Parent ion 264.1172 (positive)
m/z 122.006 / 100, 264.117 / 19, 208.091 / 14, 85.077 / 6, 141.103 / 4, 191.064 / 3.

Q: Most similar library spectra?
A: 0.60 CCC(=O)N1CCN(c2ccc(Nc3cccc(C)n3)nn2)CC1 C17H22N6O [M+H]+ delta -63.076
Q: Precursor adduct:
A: [M+H]+
Q: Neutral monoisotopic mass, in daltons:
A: 263.1092
Q: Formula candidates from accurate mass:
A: C7H16F3N3O4 (+2.4 ppm), C13H17N3OS (+2.6 ppm), C9H17N3O6 (-6.9 ppm); 18 CHNOPSFCl formulas within 10 ppm
Q: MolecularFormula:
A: C13H17N3OS
Q: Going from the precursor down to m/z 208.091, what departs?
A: C3H4O
Q: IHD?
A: 7
Q: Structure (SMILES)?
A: CCC(=O)N1CCC(NCc2cc(C#N)cs2)C1
Q: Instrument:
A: Bruker timsTOF Pro 2
Q: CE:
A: 20 eV
Q: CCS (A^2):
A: 156.5
